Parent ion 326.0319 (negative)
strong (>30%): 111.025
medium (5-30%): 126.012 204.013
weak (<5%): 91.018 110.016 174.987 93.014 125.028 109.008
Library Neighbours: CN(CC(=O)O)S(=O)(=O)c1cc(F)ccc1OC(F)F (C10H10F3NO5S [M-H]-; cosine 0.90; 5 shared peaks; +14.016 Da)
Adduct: [M-H]-
Candidate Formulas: C10H15Cl2N3O5 (+0.9 ppm), C11H12F3NO5S (+1.1 ppm), C12H14ClF3NO2P (-3.4 ppm), C10H10FN7OS2 (+6.0 ppm), C8H14Cl2F3N3O3 (+8.4 ppm); 83 CHNOPSFCl formulas within 10 ppm
Formula: C11H12F3NO5S
Fragments: 204.013 C7H7FNO3S-; 111.025 C6H4FO-; 91.018 C6H3O-
Smiles: FC(F)Oc1ccc(F)cc1S(=O)(=O)N(C)C(C)C(=O)O
Name: 2-[N-methyl-2-(difluoromethoxy)-5-fluorobenzenesulfonamido]propanoic acid
Instrument: Bruker timsTOF Pro 2
Collision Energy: 60 eV
Ccs: 167.3
